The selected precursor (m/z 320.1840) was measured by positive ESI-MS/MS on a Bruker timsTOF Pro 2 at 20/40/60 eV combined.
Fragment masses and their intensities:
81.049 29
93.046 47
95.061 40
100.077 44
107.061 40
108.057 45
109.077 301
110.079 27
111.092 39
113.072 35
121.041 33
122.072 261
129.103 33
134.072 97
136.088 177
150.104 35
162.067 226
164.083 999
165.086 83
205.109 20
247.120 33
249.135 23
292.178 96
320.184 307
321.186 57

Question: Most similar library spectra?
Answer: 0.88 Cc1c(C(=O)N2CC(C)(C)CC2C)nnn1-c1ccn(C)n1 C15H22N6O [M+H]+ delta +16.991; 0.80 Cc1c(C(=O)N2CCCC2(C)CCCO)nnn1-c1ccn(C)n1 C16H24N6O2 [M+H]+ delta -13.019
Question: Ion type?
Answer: [M+H]+
Question: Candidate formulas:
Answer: C13H26ClN5O2 (-2.4 ppm), C16H24F3NO2 (+2.5 ppm), C14H21N7O2 (+3.3 ppm); 22 CHNOPSFCl formulas within 10 ppm
Question: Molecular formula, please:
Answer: C14H21N7O2
Question: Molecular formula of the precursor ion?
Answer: C14H22N7O2+
Question: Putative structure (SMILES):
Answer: Cc1c(C(=O)N2CC(O)C(N(C)C)C2)nnn1-c1ccn(C)n1
